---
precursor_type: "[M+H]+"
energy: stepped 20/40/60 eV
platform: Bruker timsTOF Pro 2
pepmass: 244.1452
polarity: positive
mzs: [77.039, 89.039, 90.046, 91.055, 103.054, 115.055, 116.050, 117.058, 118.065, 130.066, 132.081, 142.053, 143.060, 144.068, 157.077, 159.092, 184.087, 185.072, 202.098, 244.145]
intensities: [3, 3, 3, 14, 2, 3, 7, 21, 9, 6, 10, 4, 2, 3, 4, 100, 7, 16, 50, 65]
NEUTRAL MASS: 243.1372
FORMULA: C14H17N3O
FRAGMENTS: 202.098 C11H12N3O+; 185.072 C11H9N2O+; 184.087 C11H10N3+; 159.092 C10H11N2+; 132.081 C9H10N+; 118.065 C8H8N+; 117.058 C8H7N+; 116.050 C8H6N+
GROUPS: amide; benzene ring; pyrazole
SMILES: CC(C)NC(=O)c1cccc(-c2cnn(C)c2)c1
